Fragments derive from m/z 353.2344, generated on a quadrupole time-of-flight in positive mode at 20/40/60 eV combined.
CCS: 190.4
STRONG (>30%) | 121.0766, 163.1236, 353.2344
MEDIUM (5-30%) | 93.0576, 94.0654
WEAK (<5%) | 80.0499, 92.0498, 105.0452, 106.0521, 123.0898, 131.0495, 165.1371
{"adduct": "[M+H]+", "formula": "C21H28N4O", "groups": "lactam, tertiary amine, aniline nitrogen, benzene ring, pyridine", "smiles": "C1(=O)CC(c2ccccc2)N(Cc2ccc(N(C)C(C)C)nc2)CCN1", "name": "1-({6-[methyl(propan-2-yl)amino]pyridin-3-yl}methyl)-7-phenyl-1,4-diazepan-5-one"}
